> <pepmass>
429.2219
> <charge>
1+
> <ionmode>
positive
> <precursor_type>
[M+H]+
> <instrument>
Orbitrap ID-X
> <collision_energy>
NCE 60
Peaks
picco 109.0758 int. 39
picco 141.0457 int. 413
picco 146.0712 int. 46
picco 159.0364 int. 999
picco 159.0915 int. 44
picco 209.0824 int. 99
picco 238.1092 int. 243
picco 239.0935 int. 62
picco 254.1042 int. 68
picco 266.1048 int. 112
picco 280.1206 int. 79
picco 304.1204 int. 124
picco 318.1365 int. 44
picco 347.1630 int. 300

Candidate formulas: C32H28O (+1.4 ppm), C22H26F2N6O (+2.4 ppm), C24H32N2O3S (+2.9 ppm); 60 CHNOPSFCl formulas within 5 ppm. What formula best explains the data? C22H26F2N6O. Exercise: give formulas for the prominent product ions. 347.1630 C19H19N6O+; 318.1365 C18H16N5O+; 159.0364 C6H5F2N2O+; 146.0712 C8H8N3+; 109.0758 C6H9N2+. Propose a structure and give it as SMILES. CC(C)n1c(N2CC3CN(C(=O)c4cn(C)nc4C(F)F)CC3C2)nc2ccccc21.
